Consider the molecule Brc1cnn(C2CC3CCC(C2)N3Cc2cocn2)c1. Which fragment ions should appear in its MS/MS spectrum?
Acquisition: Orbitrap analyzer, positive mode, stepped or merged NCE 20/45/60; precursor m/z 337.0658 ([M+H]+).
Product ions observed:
strong (>30%): 191.1178 337.0655
medium (5-30%): 54.0337 67.0540 68.0493 82.0285 100.0391 108.0806 110.0962 149.0708
weak (<5%): 93.0697 109.0884
